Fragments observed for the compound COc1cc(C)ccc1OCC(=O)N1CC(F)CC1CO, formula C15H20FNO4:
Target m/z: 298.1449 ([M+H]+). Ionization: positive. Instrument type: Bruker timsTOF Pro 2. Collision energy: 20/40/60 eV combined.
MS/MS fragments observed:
77.0386[7] "C6H5+" / 78.0464[6] "C6H6+" / 80.0497[7] "C5H6N+" / 82.0652[12] "C5H8N+" / 91.0542[14] "C7H7+" / 95.0493[9] "C6H7O+" / 102.0715[54] "C5H9FN+" / 120.0820[32] "C5H11FNO+" / 121.0649[16] "C8H9O+" / 123.0442[24] "C7H7O2+" / 123.0807[7] "C8H11O+" / 130.0664[19] "C6H9FNO+" / 132.0821[42] "C6H11FNO+" / 135.0443[26] "C8H7O2+" / 136.0520[84] "C8H8O2+" / 138.0676[28] "C8H10O2+" / 151.0755[47] "C9H11O2+" / 160.0771[11] "C7H11FNO2+" / 280.1346[12] "C15H19FNO3+" / 298.1453[100] "C15H21FNO4+"
Ion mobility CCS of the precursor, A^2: 167.8
